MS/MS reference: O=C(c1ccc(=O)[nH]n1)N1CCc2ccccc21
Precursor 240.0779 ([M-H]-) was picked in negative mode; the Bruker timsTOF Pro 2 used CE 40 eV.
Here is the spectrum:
mz:92.998 ab:12 / mz:95.013 ab:2 / mz:116.051 ab:100 C8H6N- / mz:118.066 ab:71 C8H8N- / mz:119.050 ab:3 / mz:142.066 ab:42 / mz:170.061 ab:25
